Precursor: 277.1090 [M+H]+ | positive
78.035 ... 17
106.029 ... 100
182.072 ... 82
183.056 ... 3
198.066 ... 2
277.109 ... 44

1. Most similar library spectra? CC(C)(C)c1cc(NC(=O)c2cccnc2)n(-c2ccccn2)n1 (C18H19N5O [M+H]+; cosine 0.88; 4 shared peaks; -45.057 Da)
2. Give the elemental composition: C16H12N4O
3. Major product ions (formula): 182.072 C11H8N3+; 106.029 C6H4NO+; 78.035 C5H4N+
4. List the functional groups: amide; pyridine
5. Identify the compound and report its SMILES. O=C(c1cccnc1)N(c1ccccn1)c1ccccn1
6. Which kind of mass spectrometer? Bruker timsTOF Pro 2
7. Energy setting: 20 eV
8. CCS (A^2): 159.2
